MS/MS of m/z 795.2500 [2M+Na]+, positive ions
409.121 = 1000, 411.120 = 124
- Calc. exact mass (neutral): 386.1300
- So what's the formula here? C20H22N2O4S
- Number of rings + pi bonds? 11
- MS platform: Bruker timsTOF Pro 2
- Energy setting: 40 eV
- Collision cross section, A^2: 273.0
